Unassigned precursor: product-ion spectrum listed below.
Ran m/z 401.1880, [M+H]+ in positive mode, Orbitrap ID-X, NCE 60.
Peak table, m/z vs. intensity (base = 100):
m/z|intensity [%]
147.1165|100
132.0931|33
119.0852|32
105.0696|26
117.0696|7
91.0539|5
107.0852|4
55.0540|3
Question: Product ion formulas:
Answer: 147.1165 C11H15+; 132.0931 C10H12+; 119.0852 C9H11+; 117.0696 C9H9+; 91.0539 C7H7+; 55.0540 C4H7+
Question: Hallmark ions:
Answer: 91.0539 = benzyl/tropylium
Question: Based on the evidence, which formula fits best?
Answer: C22H28N2O3S
Question: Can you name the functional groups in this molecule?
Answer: sulfone; urea; benzene ring
Question: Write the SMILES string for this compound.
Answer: CC(C)(C)c1ccc(CN(C(=O)Nc2ccccc2)C2CCS(=O)(=O)C2)cc1
